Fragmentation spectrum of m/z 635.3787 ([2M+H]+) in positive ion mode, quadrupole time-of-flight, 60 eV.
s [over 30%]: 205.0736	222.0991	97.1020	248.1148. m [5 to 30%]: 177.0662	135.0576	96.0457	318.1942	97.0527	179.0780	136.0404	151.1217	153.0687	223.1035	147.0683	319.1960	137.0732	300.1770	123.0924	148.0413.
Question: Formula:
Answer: C16H23N5O2
Question: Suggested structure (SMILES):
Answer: Cc1cc(Cn2nnc(C(=O)N3C(C)CCC3(C)C)c2C)on1
